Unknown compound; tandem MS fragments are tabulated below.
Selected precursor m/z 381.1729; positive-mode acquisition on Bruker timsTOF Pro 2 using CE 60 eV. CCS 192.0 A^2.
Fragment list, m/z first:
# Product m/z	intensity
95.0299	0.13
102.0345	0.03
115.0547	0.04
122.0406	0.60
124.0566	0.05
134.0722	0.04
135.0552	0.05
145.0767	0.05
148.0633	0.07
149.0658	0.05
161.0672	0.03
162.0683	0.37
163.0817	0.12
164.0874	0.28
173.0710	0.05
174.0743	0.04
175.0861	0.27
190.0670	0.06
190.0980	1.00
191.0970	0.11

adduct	[M+H]+
precursor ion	C21H22FN4O2+
fragments	190.0980 C10H12N3O+, 164.0874 C10H11FN+, 163.0817 C10H10FN+, 122.0406 C7H5FN+, 95.0299 C6H4F+
formula	C21H21FN4O2
rdbe	13
smiles	Cc1cc(=O)c(-c2noc(C3CCN(c4ccccc4F)C3)n2)c2n1CCC2
